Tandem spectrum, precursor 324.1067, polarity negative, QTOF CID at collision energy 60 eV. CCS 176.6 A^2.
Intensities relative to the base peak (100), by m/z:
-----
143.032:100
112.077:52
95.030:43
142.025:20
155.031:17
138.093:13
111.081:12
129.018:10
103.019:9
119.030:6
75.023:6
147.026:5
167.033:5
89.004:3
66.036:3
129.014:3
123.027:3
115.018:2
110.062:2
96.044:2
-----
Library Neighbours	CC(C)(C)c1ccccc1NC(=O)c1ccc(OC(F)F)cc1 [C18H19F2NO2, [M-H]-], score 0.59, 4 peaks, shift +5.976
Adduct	[M-H]-
Candidate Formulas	C14H20ClN5S (+3.6 ppm), C16H17F2NO4 (+4.3 ppm), C13H22Cl2FN3O (+4.9 ppm), C14H19F4NOS (+5.0 ppm); 50 CHNOPSFCl formulas within 10 ppm
Formula	C16H17F2NO4
Smiles	O=C(O)C1(C(=O)NC2COc3c(F)cc(F)cc3C2)CCCC1
